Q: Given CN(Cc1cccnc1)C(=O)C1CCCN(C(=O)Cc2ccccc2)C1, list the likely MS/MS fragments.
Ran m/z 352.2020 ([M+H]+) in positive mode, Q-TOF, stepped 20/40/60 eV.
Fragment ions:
[80.0494] 2 | [84.0809] 41 | [91.0543] 19 | [92.0506] 11 | [94.0652] 14 | [112.0760] 53 | [123.0922] 22 | [202.1234] 8 | [205.1341] 3 | [230.1179] 11 | [234.1604] 14 | [352.2024] 100
